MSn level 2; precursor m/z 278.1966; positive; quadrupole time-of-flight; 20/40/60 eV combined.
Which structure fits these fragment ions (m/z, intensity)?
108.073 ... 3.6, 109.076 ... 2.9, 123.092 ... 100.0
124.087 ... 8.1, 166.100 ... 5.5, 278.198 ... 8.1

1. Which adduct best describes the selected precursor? [M+H]+
2. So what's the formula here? C14H23N5O
3. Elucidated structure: Cc1nn(C)c(C)c1CNc1nnc(CC(C)(C)C)o1
4. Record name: 5-(2,2-dimethylpropyl)-N-[(1,3,5-trimethyl-1H-pyrazol-4-yl)methyl]-1,3,4-oxadiazol-2-amine
